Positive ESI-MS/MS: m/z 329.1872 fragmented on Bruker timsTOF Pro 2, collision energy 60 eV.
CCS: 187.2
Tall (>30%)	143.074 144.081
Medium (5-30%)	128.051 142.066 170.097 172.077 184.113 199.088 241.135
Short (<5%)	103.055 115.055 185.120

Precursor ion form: [M+H]+
What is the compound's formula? C19H24N2O3
Structure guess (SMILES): c1cc2cc(C(=O)N3CC(COC)OC(C)(C)C3)ccc2nc1C
